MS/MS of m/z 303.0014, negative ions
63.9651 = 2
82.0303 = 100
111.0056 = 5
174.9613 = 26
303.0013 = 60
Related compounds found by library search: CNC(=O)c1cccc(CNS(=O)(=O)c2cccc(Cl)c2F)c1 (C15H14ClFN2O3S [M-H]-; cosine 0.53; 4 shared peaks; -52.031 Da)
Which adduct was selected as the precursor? [M-H]-
What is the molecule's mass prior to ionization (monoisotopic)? 304.0085
Proposed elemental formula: C11H10ClFN2O3S
MS2 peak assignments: 82.0303 C4H4NO-
Functional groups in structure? sulfonamide, benzene ring, aryl fluoride, aryl chloride
Elucidated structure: Cc1cnc(CNS(=O)(=O)c2cccc(Cl)c2F)o1
Which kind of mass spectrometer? Bruker timsTOF Pro 2
Collision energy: 20/40 eV combined
CCS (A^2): 159.7
